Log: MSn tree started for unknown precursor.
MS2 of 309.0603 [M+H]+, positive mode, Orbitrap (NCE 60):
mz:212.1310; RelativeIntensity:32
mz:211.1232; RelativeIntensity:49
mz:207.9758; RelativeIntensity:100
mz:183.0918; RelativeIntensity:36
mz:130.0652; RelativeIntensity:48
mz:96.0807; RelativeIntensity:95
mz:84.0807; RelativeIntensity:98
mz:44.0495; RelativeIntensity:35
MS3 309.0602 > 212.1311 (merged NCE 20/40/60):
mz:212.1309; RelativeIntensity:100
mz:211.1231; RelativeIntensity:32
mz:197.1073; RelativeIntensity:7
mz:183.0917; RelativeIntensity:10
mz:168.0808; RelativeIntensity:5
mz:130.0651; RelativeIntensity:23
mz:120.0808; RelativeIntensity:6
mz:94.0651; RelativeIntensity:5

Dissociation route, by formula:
C14H18BrN2O+ -(BrH2O)-> C14H16N2+
formula	C14H17BrN2O
smiles	CN1CCCC1C(O)c1c[nH]c2ccc(Br)cc12
